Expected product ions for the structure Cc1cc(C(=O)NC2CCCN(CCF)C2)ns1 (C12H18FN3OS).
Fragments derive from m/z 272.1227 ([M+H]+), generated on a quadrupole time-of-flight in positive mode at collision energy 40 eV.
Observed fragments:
| m/z | rel. int. |
|---|---|
| 130.103 | 100 |
| 102.072 | 45 |
| 126.002 | 9 |
| 110.097 | 7 |
| 76.056 | 4 |
| 98.006 | 3 |
| 128.088 | 3 |
| 82.066 | 3 |
